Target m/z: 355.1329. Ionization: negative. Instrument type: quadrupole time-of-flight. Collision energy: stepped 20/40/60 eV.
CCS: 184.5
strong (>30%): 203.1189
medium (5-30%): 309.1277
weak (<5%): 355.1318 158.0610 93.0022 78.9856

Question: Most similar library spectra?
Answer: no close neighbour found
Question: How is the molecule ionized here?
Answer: [M+HCOO]-
Question: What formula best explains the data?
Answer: C15H22N2O3S
Question: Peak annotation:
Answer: 309.1277 C15H21N2O3S-; 203.1189 C12H15N2O-
Question: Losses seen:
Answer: CH2O2 (formic acid from the adduct) to 309.1277
Question: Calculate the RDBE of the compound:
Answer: 6
Question: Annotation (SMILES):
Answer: CS(=O)(=O)CCNC(=O)NC(c1ccccc1)C1CCC1
